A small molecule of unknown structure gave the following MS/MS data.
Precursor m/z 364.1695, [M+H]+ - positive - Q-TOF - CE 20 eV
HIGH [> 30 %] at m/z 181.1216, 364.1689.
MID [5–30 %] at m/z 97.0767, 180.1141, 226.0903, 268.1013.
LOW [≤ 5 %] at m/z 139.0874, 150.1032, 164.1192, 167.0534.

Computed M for [M+H]+: 364.1695 - 1.0073 = 363.1622
10 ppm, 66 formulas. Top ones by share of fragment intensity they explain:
C11H25N9OS2 -0.3 ppm, 100%
C16H19F2N7O +0.9 ppm, 100%
C18H25N3O3S +1.5 ppm, 100%
C13H20F3N7O2 -2.3 ppm, 100%
C14H25N3O8 -5.3 ppm, 100%
Both C18H25N3O3S and C14H25N3O8 annotate the same product ions, yet the formula is C18H25N3O3S (+1.5 ppm, RDBE 8).
Assigned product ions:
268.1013 C13H18NO3S+, loss of C5H8N2
226.0903 C11H16NO2S+, loss of C7H10N2O
180.1141 C9H14N3O+, loss of C9H12O2S
150.1032 C8H12N3+, loss of C10H14O3S
139.0874 C7H11N2O+, loss of C11H15NO2S
97.0767 C5H9N2+, loss of C13H17NO3S
Fragment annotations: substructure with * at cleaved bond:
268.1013 *C1CN(S(=O)(=O)c2cccc(C(C)C)c2)CCO1
180.1141 *N1CCOC(c2cnn(CC)c2)C1
97.0767 *c1cnn(CC)c1
Final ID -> CCn1cc(C2CN(S(=O)(=O)c3cccc(C(C)C)c3)CCO2)cn1 | C18H25N3O3S
